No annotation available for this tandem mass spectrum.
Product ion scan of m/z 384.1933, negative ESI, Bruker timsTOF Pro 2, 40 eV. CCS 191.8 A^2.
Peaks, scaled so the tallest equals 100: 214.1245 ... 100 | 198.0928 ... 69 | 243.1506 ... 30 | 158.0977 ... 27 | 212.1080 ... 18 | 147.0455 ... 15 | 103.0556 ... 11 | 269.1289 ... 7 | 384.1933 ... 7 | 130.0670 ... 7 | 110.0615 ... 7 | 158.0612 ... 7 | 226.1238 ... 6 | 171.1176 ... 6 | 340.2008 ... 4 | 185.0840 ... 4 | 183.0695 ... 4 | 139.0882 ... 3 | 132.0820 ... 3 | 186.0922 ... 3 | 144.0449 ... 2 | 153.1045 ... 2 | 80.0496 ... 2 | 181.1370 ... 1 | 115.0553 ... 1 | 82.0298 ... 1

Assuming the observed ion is [M-H]-, M is 384.1933 + 1.0073 = 385.2006 Da.
Against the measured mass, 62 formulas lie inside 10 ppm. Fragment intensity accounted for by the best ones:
C14H27N9O2S -0.7 ppm, 96%
C21H27N3O4 +1.1 ppm, 98%
C15H28N7O3P +3.8 ppm, 99%
C14H24FN9O3 +5.1 ppm, 99%
Parsimony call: C21H27N3O4 (+1.1 ppm, RDBE 10) beats C15H28N7O3P, which covers the fragments equally but needs more heteroatom kinds.
Taking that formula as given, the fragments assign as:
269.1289 C16H17N2O2-, loss of C5H9NO2
243.1506 C15H19N2O-, loss of C6H7NO3
214.1245 C14H16NO-, loss of C7H10N2O3
212.1080 C14H14NO-, loss of C7H12N2O3
198.0928 C13H12NO-, loss of C8H14N2O3
158.0977 C11H12N-, loss of C10H14N2O4
147.0455 C9H7O2-, loss of C12H19N3O2
130.0670 C9H8N-, loss of C12H18N2O4
103.0556 C8H7-, loss of C13H19N3O4
Fragment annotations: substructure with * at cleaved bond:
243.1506 *c1cccc2c1CN(C(=O)C1CCCN(*)C1)CC2
130.0670 *c1cccc2c1CN(*)CC2
Verdict: O=C(O)c1cccc2c1CN(C(=O)C1CCCN(C(=O)N3CCCC3)C1)CC2 (formula C21H27N3O4).
